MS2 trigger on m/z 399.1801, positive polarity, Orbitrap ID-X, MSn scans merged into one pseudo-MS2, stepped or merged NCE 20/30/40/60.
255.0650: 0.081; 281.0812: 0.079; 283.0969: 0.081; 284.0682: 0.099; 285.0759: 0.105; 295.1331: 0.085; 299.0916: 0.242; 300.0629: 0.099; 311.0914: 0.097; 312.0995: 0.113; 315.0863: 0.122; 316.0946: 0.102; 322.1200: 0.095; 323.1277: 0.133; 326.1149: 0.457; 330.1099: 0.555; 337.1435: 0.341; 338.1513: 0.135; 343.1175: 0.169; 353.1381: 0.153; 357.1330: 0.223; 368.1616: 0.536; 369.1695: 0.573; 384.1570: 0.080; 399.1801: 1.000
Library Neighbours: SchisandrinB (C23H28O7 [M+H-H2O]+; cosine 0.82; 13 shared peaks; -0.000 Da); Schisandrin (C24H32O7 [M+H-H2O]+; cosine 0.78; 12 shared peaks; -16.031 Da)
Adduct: [M+H-H2O]+
Candidate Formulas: C23H28O7 (-0.3 ppm), C23H32Cl2F2 (-3.7 ppm), C16H26ClFN8O2 (-4.2 ppm), C12H30ClN8O4P (+4.3 ppm), C9H25F5N10OS (-4.8 ppm); 66 CHNOPSFCl formulas within 5 ppm
Formula: C23H28O7
Class: Phenylpropanoids and polyketides > Tannins
Np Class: Shikimates and Phenylpropanoids / Lignans / Dibenzocyclooctadienes lignans
Groups: alcohol; methoxy; benzene ring
Smiles: COc1c(OC)cc2c(c1OC)-c1c(cc3c(c1OC)OCO3)CC(C)C(C)C2O
Name: Gomisin O
Main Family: Schisandraceae
